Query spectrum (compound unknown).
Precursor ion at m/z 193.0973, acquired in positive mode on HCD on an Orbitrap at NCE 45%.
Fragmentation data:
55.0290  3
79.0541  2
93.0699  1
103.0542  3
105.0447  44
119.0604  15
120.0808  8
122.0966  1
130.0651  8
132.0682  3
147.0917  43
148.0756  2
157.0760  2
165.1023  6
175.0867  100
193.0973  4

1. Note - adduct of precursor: [M+H]+
2. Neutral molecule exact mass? 192.0899
3. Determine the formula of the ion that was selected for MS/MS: C10H13N2O2+
4. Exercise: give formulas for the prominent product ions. 175.0867 C10H11N2O+, 165.1023 C9H13N2O+, 147.0917 C9H11N2+, 132.0682 C8H8N2+, 130.0651 C9H8N+, 120.0808 C8H10N+, 119.0604 C7H7N2+, 105.0447 C6H5N2+
5. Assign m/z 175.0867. C10H11N2O+
6. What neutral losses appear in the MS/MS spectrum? H2O (water) to 175.0867; CO (carbon monoxide) to 165.1023; CH2O2 (formic acid (or H2O + CO)) to 147.0917; C3H6O2 (C3H6O2 (methyl acetate or propionic acid)) to 119.0604
7. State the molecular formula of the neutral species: C10H12N2O2
8. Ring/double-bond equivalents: 6
9. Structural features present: carboxylic acid, aniline nitrogen, pyridine
10. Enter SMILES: Nc1nc2c(cc1C(=O)O)CCCC2
